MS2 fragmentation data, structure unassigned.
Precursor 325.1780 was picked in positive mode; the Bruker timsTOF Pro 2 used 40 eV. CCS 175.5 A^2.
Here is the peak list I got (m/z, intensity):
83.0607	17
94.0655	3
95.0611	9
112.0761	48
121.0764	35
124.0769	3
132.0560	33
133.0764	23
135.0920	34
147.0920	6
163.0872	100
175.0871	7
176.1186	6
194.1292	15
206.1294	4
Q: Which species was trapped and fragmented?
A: [M+H]+
Q: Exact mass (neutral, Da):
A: 324.1699
Q: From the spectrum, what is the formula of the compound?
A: C17H20N6O
Q: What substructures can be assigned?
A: lactam, aniline nitrogen, nitrile, pyridine, imidazole
Q: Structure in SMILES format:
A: CN1C(=O)CCC(CNc2cnccc2C#N)C1c1nccn1C
